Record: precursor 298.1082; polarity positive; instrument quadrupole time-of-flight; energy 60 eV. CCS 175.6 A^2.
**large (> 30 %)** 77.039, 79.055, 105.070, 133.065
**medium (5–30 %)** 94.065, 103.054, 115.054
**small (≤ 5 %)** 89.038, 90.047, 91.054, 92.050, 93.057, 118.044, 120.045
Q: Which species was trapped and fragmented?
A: [M+H]+
Q: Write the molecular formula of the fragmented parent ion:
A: C17H16NO4+
Q: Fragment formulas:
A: 133.065 C9H9O+; 105.070 C8H9+; 103.054 C8H7+; 79.055 C6H7+; 77.039 C6H5+
Q: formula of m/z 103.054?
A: C8H7+
Q: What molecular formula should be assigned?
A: C17H15NO4
Q: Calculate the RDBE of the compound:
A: 11
Q: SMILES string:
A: O=C(Cc1ccc2c(c1)CCO2)Nc1ccc(C(=O)O)cc1
